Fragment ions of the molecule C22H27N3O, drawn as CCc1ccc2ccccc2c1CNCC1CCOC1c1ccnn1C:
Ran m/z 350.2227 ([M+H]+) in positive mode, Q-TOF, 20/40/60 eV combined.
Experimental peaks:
m/z, интенсивность %, отнесение
128.0627, 4, C10H8+
129.0703, 3, C10H9+
141.0709, 17, C11H9+
152.0626, 2, C12H8+
153.0707, 12, C12H9+
154.0785, 43, C12H10+
167.0860, 3, C13H11+
169.1021, 100, C13H13+
321.1964, 4, C21H25N2O+
CCS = 187.9
